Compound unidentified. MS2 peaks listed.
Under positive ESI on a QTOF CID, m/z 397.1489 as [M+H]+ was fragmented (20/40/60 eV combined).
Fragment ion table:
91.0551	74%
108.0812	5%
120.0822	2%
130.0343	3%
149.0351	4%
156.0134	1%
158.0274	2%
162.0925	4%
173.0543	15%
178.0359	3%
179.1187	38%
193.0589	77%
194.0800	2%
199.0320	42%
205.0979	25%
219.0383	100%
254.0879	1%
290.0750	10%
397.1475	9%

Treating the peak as [M+H]+ leaves a neutral of 397.1489 - 1.0073 = 396.1416 Da.
Mass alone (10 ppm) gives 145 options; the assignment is C18H19F3N4O3, error +1.8 ppm, RDBE 10.
Consistent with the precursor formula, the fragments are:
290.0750 C11H11F3N3O3+, loss of C7H9N
219.0383 C8H6F3N2O2+, loss of C10H14N2O
193.0589 C7H8F3N2O+, loss of C11H12N2O2
149.0351 C7H5N2O2+, loss of C11H15F3N2O
108.0812 C7H10N+, loss of C11H10F3N3O3
Fragmentation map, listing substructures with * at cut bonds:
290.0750 *C(=O)CCNC(=O)Nc1cnc(C(F)(F)F)cc1OC
219.0383 *C(=O)Nc1cnc(C(F)(F)F)cc1OC
193.0589 *Nc1cnc(C(F)(F)F)cc1OC
149.0351 *C(=O)Nc1cnc(*)cc1OC
This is N-benzyl-3-({[4-methoxy-6-(trifluoromethyl)pyridin-3-yl]carbamoyl}amino)propanamide (C18H19F3N4O3): COc1cc(C(F)(F)F)ncc1NC(=O)NCCC(=O)NCc1ccccc1
